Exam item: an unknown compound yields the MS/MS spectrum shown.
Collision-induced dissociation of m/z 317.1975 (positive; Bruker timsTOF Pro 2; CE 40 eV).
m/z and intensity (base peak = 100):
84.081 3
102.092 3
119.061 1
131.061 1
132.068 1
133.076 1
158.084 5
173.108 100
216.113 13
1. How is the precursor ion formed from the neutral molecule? [M+H]+
2. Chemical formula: C17H24N4O2
3. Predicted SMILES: CC(C)C(NC(=O)N1CCCC(O)C1)c1nc2ccccc2[nH]1
